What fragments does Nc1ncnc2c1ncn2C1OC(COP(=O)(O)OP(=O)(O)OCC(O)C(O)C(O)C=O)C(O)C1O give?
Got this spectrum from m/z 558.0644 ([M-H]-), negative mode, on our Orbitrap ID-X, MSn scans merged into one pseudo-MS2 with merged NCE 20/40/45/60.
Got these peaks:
strong (>30%): 78.959 [O3P-] 96.969 [H2O4P-] 158.925 [HO6P2-]
medium (5-30%): 134.046 150.979 [C3H4O5P-] 211.001 [C5H8O7P-] 272.957 [C5H7O9P2-] 346.056 [C10H13N5O7P-] 558.068
weak (<5%): 138.980 [C2H4O5P-] 176.935 [H3O7P2-] 192.990 [C5H6O6P-] 230.946 [C3H5O8P2-] 328.047
